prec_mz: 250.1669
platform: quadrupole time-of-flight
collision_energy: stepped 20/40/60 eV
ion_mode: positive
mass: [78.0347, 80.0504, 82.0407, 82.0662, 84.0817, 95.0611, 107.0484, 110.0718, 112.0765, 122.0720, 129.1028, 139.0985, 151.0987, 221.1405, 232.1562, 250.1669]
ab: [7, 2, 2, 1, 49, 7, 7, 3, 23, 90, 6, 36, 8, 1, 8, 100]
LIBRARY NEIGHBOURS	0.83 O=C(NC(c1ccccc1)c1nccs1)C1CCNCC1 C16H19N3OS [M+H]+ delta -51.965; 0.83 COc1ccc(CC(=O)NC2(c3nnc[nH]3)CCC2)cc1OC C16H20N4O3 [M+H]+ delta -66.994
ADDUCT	[M+H]+
CANDIDATE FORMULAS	C12H19N5O (+2.7 ppm), C10H24N3O2P (-4.0 ppm), C11H24ClN3O (-4.7 ppm), C11H23NO5 (+8.0 ppm); 6 CHNOPSFCl formulas within 10 ppm
FORMULA	C12H19N5O
FRAGMENTS	232.1562 C12H18N5+, 151.0987 C7H11N4+, 139.0985 C6H11N4+, 122.0720 C6H8N3+, 84.0817 C5H10N+
NEUTRAL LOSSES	H2O (water) to 232.1562
RDBE	6
SMILES	NC(=O)c1ccc(N2CCC(CN(C)C)C2)nn1
